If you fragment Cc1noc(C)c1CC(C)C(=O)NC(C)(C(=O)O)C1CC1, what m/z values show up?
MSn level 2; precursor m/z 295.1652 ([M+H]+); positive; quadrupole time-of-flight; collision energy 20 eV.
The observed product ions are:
**+++ (> 30 %)** 84.0812 [C5H10N+], 130.0869 [C6H12NO2+], 138.0920 [C8H12NO+], 183.1135 [C9H15N2O2+], 249.1604 [C14H21N2O2+], 295.1659 [C15H23N2O4+]
**++ (5–30 %)** 110.0607 [C6H8NO+], 112.0761 [C6H10NO+], 113.0601 [C6H9O2+], 166.0871 [C9H12NO2+]
**+ (≤ 5 %)** 165.1028 [C9H13N2O+], 184.0970 [C9H14NO3+]
Ion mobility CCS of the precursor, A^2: 166.6
